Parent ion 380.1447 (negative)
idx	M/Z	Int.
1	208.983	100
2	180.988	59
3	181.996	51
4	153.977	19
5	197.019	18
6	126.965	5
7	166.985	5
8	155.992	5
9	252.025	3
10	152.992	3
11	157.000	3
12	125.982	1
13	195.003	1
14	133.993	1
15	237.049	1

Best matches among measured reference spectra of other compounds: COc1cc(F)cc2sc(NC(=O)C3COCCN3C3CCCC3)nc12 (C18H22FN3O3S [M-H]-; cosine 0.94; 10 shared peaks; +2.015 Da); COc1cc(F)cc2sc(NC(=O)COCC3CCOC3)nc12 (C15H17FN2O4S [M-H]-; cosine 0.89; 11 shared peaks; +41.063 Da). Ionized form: [M-H]-. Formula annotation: C18H24FN3O3S. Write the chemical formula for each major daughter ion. 208.983 C8H2FN2O2S-, 197.019 C8H6FN2OS-, 181.996 C7H3FN2OS-, 180.988 C7H2FN2OS-, 166.985 C7H2FNOS-. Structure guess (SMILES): COc1cc(F)cc2sc(NC(=O)C(NC3CCOCC3)C(C)C)nc12. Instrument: Bruker timsTOF Pro 2. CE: 60 eV. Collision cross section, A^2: 195.0.
